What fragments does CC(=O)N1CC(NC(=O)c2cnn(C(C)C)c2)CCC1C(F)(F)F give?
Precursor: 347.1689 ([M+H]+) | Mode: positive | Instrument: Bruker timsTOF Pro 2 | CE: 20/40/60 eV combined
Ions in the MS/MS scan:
95.025:85 137.072:100 152.069:5[C6H9F3N+] 305.160:7[C13H20F3N4O+] 347.170:17[C15H22F3N4O2+]
CCS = 179.1
